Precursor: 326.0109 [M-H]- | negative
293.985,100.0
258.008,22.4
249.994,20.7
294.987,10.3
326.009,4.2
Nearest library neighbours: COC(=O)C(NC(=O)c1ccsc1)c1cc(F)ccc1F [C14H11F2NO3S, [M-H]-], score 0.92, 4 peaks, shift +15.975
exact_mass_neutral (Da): 327.0177
Formula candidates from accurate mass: C13H11Cl2N3O3 (+1.3 ppm), C10H8F3NO8 (-6.2 ppm), C14H3F2N5O3 (-6.8 ppm), C8H17Cl2FNO5P (-7.2 ppm); 97 CHNOPSFCl formulas within 10 ppm
Suggest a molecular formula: C13H11Cl2N3O3
What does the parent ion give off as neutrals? CH4O (methanol) to 293.985
Suggested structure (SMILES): COC(=O)C(NC(=O)c1cc[nH]n1)c1ccc(Cl)cc1Cl
Instrument: Bruker timsTOF Pro 2
Collision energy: 20 eV
Collision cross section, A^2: 174.1
